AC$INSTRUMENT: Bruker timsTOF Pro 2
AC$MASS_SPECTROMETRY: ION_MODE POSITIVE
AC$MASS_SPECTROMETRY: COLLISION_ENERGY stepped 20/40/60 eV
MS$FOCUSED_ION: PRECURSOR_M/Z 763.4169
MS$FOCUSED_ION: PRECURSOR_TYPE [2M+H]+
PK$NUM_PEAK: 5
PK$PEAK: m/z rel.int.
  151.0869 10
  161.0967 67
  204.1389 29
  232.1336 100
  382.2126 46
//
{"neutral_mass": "381.2052", "formula": "C22H27N3O3", "groups": "amide, benzene ring", "smiles": "CC(=O)Nc1ccc(NC(=O)C(C)NC(=O)c2ccc(C(C)(C)C)cc2)cc1"}
